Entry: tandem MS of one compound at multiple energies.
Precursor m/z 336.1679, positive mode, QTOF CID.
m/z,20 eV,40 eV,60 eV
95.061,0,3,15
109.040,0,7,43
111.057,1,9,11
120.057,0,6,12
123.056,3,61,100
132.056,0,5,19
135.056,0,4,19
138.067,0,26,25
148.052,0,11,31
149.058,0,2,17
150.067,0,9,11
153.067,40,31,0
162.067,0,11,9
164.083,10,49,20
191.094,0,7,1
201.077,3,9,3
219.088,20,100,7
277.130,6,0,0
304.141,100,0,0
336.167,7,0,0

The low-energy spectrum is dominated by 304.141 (C14H18N5O3+), the high-energy spectrum by 123.056 (C6H7N2O+).
1. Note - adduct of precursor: [M+H]+
2. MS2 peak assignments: 304.141 C14H18N5O3+; 164.083 C8H10N3O+; 162.067 C8H8N3O+; 153.067 C7H9N2O2+; 150.067 C7H8N3O+; 148.052 C7H6N3O+; 138.067 C6H8N3O+; 135.056 C7H7N2O+
3. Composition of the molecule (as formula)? C15H21N5O4
4. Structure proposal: COCc1nn(C)cc1C(=O)NC1COCC1Oc1cnn(C)c1
